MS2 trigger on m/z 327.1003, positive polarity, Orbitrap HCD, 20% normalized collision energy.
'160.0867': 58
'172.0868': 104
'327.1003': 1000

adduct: [M+H]+
candidate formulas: C9H16ClF5N4O (-0.8 ppm), C17H15ClN4O (-1.3 ppm), C11H20Cl2F4N2 (-2.9 ppm), C14H24ClFOS2 (-3.3 ppm), C13H21F2O3PS (+4.0 ppm); 37 CHNOPSFCl formulas within 5 ppm
formula: C17H15ClN4O
fragments: 172.0868 C10H10N3+, 160.0867 C9H10N3+
smiles: Cn1nc(-c2ccccn2)cc1CNC(=O)c1cccc(Cl)c1
